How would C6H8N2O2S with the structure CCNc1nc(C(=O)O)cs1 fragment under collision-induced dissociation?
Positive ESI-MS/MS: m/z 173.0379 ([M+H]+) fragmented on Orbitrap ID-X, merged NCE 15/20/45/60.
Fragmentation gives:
173.0380	999
56.0492	81
155.0274	60
83.9899	51
71.9899	47
44.0493	40
44.9792	35
127.0322	35
56.9791	23
